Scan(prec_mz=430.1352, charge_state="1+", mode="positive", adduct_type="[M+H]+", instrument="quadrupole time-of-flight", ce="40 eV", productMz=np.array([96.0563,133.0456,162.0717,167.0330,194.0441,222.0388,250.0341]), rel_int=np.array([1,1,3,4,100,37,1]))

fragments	222.0388 C11H9FNOS+; 194.0441 C10H9FNS+
formula	C20H20FN5O3S
rdbe	13
groups	amide; benzene ring; pyrazole; thiazole; aryl fluoride
smiles	Cc1sc(=O)n(CC(=O)Nc2cnn(CC(=O)NC3CC3)c2)c1-c1ccc(F)cc1
